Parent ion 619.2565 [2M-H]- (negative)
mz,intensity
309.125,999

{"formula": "C18H18N2O3", "precursor_ion": "C36H35N4O6-", "instrument": "Bruker timsTOF Pro 2", "collision_energy": "20 eV", "ccs": "235.6"}
